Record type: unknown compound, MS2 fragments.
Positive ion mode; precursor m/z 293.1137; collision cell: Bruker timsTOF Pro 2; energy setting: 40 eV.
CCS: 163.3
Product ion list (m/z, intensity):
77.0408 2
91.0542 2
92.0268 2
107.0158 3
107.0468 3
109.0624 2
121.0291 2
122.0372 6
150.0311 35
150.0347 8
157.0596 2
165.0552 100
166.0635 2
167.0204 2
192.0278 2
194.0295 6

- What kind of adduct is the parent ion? [M+H]+
- Which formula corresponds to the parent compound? C14H16N2O5
- Output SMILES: COc1cccc(OC)c1C(=O)NC1CCC(=O)NC1=O
